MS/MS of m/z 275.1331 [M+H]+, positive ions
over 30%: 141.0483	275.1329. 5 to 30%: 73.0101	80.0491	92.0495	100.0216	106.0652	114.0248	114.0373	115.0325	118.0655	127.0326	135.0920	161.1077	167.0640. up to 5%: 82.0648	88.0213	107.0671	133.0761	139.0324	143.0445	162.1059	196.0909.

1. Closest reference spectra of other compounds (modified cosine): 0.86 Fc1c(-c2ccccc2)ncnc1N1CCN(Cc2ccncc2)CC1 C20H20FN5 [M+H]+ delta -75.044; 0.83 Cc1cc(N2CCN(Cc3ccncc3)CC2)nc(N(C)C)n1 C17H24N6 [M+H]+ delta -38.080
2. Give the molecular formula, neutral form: C14H18N4S
3. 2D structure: n1ccccc1CN1CCN(c2nc(C)cs2)CC1
4. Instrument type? Bruker timsTOF Pro 2
5. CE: 20/40/60 eV combined
6. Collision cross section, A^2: 165.5
